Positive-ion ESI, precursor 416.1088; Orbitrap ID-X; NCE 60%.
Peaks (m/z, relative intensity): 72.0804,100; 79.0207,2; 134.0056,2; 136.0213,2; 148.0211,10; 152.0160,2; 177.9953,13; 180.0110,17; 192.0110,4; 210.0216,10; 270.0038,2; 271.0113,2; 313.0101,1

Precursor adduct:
[M+H]+
Monoisotopic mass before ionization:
415.1024
The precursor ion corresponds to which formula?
C20H22N3O3S2+
Peak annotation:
210.0216 C9H8NO3S+, 192.0110 C9H6NO2S+, 180.0110 C8H6NO2S+, 177.9953 C8H4NO2S+, 148.0211 C8H6NS+, 72.0804 C4H10N+
Interpret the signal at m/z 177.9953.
C8H4NO2S+
Single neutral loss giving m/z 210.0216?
C11H14N2S
Molecular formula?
C20H21N3O3S2
In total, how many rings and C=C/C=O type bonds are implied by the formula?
12
Q: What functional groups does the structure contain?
ester; amide; methoxy; tertiary amine; benzene ring; thiophene; thiazole
Proposed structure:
COC(=O)c1c(NC(=O)c2nc3ccccc3s2)sc2c1CCN(C(C)C)C2
